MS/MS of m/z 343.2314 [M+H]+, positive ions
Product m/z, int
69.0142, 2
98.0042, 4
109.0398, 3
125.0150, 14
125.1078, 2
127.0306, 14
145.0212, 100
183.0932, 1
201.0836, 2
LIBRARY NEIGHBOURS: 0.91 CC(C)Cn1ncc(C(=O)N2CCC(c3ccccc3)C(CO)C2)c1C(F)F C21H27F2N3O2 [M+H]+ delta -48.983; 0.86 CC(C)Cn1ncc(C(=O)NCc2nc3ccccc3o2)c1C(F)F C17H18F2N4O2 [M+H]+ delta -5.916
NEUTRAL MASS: 342.2231
FORMULA: C17H28F2N4O
FRAGMENTS: 145.0212 C5H3F2N2O+; 127.0306 C5H4FN2O+; 125.0150 C5H2FN2O+
SMILES: CC(C)Cn1cc(C(F)F)c(C(=O)N2CCCN(C(C)C)CC2)n1
INSTRUMENT: Bruker timsTOF Pro 2
COLLISION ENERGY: 60 eV
CCS: 180.3
